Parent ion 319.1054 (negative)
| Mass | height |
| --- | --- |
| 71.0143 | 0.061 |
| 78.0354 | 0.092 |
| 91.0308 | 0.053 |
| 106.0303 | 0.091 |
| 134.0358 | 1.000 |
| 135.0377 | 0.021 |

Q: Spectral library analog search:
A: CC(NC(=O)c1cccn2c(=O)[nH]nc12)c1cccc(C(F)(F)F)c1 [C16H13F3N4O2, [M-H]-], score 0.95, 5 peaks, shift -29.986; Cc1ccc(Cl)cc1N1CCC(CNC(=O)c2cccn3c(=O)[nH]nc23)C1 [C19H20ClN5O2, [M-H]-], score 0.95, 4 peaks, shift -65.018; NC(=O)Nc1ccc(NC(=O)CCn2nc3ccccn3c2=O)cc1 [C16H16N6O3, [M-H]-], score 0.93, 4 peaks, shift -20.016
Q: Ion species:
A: [M-H]-
Q: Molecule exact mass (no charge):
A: 320.1121
Q: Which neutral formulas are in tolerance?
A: C14H16N4O5 (+1.9 ppm), C10H21FO10 (+2.5 ppm), C17H21ClN2S (+4.0 ppm), C9H16F4N4O4 (+6.0 ppm); 57 CHNOPSFCl formulas within 10 ppm
Q: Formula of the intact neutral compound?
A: C14H16N4O5
Q: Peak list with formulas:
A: 134.0358 C6H4N3O-, 106.0303 C6H4NO-, 78.0354 C5H4N-, 71.0143 C3H3O2-
Q: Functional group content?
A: carboxylic acid; amide; pyridine; morpholine
Q: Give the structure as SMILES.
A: O=C(O)C1COCCN1C(=O)CCn1nc2ccccn2c1=O
Q: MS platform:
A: Bruker timsTOF Pro 2
Q: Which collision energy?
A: 60 eV
Q: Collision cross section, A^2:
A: 175.0
